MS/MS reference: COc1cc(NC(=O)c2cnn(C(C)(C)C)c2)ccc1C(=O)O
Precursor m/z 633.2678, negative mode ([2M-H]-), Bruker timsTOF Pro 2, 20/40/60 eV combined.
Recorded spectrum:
strong (>30%): 272.141 [C15H18N3O2-] 316.131 [C16H18N3O4-]
medium (5-30%): 123.094 [C7H11N2-]
weak (<5%): 122.062 [C7H8NO-] 166.051 [C8H8NO3-]
Collision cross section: 252.5
